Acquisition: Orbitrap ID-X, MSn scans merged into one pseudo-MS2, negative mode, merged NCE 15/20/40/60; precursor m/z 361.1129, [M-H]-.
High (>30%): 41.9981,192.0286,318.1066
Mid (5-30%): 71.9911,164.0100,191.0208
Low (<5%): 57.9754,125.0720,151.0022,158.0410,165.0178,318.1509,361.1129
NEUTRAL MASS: 362.1213
FORMULA: C17H19FN4O2S
PRECURSOR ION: C17H18FN4O2S-
FRAGMENTS: 318.1066 C16H17FN3OS-, 192.0286 C10H7FNS-, 191.0208 C10H6FNS-, 41.9981 CNO-
GROUPS: amide, secondary amine, urea, benzene ring, piperidine, thiophene, aryl fluoride
SMILES: NC(=O)Nc1cc(-c2cccc(F)c2)sc1C(=O)NC1CCCNC1
